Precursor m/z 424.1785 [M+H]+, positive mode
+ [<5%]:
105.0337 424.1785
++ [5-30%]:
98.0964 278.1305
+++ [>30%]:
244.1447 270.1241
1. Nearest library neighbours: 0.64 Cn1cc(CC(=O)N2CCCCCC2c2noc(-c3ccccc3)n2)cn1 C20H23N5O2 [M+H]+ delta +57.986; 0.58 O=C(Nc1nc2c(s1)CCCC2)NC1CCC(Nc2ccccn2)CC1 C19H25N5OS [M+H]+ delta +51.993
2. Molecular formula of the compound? C22H22FN5O3
3. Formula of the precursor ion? C22H23FN5O3+
4. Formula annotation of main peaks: 278.1305 C14H17FN3O2+, 270.1241 C15H16N3O2+, 244.1447 C14H18N3O+, 98.0964 C6H12N+
5. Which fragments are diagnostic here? 105.0337 = benzoyl
6. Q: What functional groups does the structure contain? amide, urea, benzene ring, aryl fluoride
7. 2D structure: NC(=O)c1cc(NC(=O)N2CCCCCC2c2noc(-c3ccccc3)n2)ccc1F
8. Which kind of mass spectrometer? Orbitrap ID-X
9. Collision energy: NCE 15%
